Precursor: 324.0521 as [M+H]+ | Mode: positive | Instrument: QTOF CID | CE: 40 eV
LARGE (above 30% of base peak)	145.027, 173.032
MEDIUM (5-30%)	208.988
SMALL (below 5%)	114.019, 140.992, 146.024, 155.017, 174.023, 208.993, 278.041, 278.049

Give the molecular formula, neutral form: C12H12F3NO4S. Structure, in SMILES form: O=C(O)C1CCCN1S(=O)(=O)c1cccc(C(F)(F)F)c1.
